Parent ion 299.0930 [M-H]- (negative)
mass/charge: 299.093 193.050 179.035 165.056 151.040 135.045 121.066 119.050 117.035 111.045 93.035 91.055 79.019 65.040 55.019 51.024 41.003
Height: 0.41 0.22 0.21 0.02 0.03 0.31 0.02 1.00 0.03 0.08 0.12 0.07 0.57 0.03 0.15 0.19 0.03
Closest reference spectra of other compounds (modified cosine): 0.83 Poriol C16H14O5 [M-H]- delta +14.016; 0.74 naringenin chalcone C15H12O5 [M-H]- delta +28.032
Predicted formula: C17H16O5
Ontology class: Flavans
NP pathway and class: Shikimates and Phenylpropanoids / Flavonoids / Flavanones
Candidate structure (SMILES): Cc1c(O)c(C)c2c(c1O)C(=O)CC(c1ccc(O)cc1)O2
What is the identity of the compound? Farrerol
In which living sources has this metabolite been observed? Rhododendron dauricum, Rhododendron farrerae and 3 more
Instrument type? Orbitrap ID-X, MSn scans merged into one pseudo-MS2
CE: NCE 20/40/45/60 merged
